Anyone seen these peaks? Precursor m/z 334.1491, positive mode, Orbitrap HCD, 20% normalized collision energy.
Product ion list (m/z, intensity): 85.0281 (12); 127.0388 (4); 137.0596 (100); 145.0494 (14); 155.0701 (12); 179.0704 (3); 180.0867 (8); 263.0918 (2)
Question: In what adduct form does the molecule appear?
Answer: [M+NH4]+
Question: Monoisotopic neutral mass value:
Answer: 316.1158
Question: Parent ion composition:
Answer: C14H24NO8+
Question: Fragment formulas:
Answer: 155.0701 C8H11O3+, 145.0494 C6H9O4+, 137.0596 C8H9O2+, 127.0388 C6H7O3+, 85.0281 C4H5O2+
Question: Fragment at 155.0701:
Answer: C8H11O3+
Question: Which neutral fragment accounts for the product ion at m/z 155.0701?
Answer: C6H13NO5
Question: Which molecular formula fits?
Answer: C14H20O8
Question: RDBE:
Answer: 5
Question: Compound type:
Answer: Carbohydrates and carbohydrate conjugates
Question: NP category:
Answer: Shikimates and Phenylpropanoids > Phenylethanoids (C6-C2)
Question: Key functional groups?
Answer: phenol; alcohol; glycoside; benzene ring
Question: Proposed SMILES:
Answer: OCCc1ccc(OC2OC(CO)C(O)C(O)C2O)c(O)c1
Question: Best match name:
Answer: 2-Hydroxy-4-(2-hydroxyethyl)phenyl-beta-D-glucopyranoside
Question: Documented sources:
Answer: Olea europaea
